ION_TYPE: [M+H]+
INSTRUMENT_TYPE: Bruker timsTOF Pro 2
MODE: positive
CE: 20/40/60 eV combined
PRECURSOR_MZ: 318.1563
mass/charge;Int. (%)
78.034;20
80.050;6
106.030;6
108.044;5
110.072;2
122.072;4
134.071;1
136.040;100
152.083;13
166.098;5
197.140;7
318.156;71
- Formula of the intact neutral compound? C15H19N5O3
- Please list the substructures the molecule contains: amide, methoxy, pyridine
- In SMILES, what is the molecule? COc1ncccc1C(=O)N(C)CC1OCCC1c1ncn[nH]1
